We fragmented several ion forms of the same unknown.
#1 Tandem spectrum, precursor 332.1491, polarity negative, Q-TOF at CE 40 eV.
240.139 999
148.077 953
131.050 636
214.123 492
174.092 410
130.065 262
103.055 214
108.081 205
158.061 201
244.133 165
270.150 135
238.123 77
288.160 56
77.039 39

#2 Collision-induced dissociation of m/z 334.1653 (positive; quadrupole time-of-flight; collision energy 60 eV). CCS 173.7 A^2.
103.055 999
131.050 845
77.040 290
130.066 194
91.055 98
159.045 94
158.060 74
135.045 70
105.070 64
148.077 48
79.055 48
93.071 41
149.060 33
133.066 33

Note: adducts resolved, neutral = 333.1564 from 332.1491 as [M-H]-, 333.1580 from 334.1653 as [M+H]+.
Question: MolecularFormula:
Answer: C18H23NO5
Question: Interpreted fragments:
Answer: from the [M+H]+ precursor, 131.050 C9H7O+; 130.066 C9H8N+; 103.055 C8H7+; 91.055 C7H7+; 77.040 C6H5+
Question: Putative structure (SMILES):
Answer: O=C(CCc1ccccc1C(=O)O)NC1CC(O)C12CCOCC2
